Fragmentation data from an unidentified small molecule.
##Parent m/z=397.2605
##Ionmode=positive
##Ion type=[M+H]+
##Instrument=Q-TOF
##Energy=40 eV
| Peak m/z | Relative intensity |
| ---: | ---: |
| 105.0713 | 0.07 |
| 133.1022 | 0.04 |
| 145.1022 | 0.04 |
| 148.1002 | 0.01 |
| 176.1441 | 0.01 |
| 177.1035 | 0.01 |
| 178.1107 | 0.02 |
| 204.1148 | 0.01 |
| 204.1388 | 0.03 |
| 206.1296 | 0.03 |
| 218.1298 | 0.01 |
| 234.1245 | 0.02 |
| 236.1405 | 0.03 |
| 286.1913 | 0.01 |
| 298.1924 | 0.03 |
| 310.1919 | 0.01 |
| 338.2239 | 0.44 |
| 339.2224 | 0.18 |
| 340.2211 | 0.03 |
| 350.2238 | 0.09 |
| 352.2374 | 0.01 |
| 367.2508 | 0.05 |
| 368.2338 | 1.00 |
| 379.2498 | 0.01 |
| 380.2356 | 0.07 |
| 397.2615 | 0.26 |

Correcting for [M+H]+, the parent compound comes out at 397.2605 - 1.0073 = 396.2532 Da.
Considering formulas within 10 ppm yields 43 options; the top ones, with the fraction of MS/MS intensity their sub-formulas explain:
C20H33FN4O3 -1.1 ppm, 96%
C23H32N4O2 +1.8 ppm, 99%
C21H37N2O3P -2.4 ppm, 99%
C16H29FN10O +5.7 ppm, 99%
Rather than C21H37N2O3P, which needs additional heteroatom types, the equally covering C23H32N4O2 is selected (+1.8 ppm, RDBE 10).
Reading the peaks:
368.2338 C22H30N3O2+, loss of CH3N
350.2238 C22H28N3O+, loss of CH5NO
339.2224 C20H27N4O+, loss of C3H6O
338.2239 C21H28N3O+, loss of C2H5NO
105.0713 C8H9+, loss of C15H24N4O2
Explained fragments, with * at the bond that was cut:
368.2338 *Cc1c(C2(*)CCOCC2)ncn1CC(=O)N(C)C(C)Cc1ccccc1C
105.0713 *Cc1ccccc1C
This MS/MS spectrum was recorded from Cc1ccccc1CC(C)N(C)C(=O)Cn1cnc2c1CCNC21CCOCC1, which has the formula C23H32N4O2.
